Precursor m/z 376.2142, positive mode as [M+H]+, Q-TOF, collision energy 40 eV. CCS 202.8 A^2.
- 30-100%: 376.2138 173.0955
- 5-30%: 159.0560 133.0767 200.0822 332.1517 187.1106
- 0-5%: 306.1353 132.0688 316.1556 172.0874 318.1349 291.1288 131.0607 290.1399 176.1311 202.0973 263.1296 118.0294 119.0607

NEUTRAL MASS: 375.2059
PRECURSOR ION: C22H26N5O+
FRAGMENTS: 332.1517 C19H18N5O+; 306.1353 C17H16N5O+; 200.0822 C11H10N3O+; 173.0955 C12H13O+; 159.0560 C9H7N2O+; 133.0767 C8H9N2+
FORMULA: C22H25N5O
RDBE: 13
GROUPS: amide; aniline nitrogen; benzene ring
SMILES: c1(C)nc(C)nn1-c1ccc(C(=O)N2CC(C(C)C)Nc3ccccc32)cc1
